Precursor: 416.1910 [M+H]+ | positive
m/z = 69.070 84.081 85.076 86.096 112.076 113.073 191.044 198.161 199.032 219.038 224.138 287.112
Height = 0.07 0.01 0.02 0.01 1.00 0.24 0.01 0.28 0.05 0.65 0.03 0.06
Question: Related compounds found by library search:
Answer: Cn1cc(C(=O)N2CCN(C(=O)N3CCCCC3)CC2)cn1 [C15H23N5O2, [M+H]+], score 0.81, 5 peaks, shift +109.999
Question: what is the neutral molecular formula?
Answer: C18H24F3N5O3
Question: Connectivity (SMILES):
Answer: O=C(Nc1cccn(CC(F)(F)F)c1=O)N1CCN(C(=O)N2CCCCC2)CC1
Question: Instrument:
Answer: Bruker timsTOF Pro 2
Question: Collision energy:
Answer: 40 eV
Question: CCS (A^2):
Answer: 187.4
